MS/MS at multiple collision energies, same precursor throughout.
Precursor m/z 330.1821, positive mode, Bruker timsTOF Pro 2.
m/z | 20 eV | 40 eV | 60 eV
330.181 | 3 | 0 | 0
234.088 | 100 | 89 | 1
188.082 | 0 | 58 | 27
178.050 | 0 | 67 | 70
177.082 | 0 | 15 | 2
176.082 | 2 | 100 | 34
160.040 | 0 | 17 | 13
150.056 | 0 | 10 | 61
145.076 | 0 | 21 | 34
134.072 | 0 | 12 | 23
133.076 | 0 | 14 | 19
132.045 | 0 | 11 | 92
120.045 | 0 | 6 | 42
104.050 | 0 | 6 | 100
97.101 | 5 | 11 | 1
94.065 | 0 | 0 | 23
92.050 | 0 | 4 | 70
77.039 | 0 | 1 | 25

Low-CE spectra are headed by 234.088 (C11H12N3O3+); high-CE spectra are headed by 104.050 (C7H6N+).
Adduct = [M+H]+
Fragments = 234.088 C11H12N3O3+, 188.082 C10H10N3O+, 176.082 C9H10N3O+, 160.040 C9H6NO2+, 150.056 C8H8NO2+, 134.072 C7H8N3+, 133.076 C8H9N2+, 132.045 C8H6NO+
Formula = C18H23N3O3
Smiles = c1(C)nnc(-c2cccc(NC(=O)COC3CCCC(C)C3)c2)o1
